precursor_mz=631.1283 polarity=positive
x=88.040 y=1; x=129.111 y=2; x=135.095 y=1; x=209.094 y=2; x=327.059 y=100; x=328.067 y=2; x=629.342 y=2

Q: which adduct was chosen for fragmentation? [2M+Na]+
So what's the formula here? C12H14F2N2O3S
Q: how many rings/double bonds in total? 6
Structural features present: amide, sulfonamide, benzene ring, aryl fluoride
Write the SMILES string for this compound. Fc1c(F)cccc1C1CC1NC(=O)CS(=O)(=O)NC
Instrument: Bruker timsTOF Pro 2
Which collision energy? stepped 20/40/60 eV
CCS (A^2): 239.5
